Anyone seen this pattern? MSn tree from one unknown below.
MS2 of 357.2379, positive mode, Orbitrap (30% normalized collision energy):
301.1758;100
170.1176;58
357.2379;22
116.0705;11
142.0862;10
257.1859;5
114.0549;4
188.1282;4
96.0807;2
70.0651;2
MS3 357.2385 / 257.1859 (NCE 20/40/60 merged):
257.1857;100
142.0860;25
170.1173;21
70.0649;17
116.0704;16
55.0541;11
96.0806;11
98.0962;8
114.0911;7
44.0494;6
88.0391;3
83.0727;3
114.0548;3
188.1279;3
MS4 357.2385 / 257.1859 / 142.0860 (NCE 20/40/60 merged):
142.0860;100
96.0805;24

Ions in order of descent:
C18H33N2O5+, minus C5H8O2 gives C13H25N2O3+, minus C6H13NO gives C7H12NO2+
Note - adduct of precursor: [M+H]+. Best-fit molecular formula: C18H32N2O5. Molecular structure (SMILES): C1CC(OC2CC(NC(=O)OC(C)(C)C)C2)CCN1CC(=O)OCC.
